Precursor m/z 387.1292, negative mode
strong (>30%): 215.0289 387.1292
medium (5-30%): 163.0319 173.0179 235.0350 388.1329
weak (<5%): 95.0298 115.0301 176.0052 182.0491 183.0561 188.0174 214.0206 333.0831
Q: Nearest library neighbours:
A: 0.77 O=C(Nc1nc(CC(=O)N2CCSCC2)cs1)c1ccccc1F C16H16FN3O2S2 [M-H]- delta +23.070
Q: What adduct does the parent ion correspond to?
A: [M-H]-
Q: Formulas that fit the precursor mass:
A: C19H21FN4O2S (-1.2 ppm), C20H27Cl2FO2 (-1.9 ppm), C24H18F2N2O (-5.8 ppm), C11H26ClN6O5P (-6.7 ppm); 125 CHNOPSFCl formulas within 10 ppm
Q: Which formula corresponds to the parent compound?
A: C19H21FN4O2S
Q: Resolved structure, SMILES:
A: O=C(Cc1csc(NC(=O)c2ccccc2F)n1)NCCN1CC=CCC1
Q: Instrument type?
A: Bruker timsTOF Pro 2
Q: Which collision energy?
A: stepped 20/40/60 eV
Q: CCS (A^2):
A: 189.9
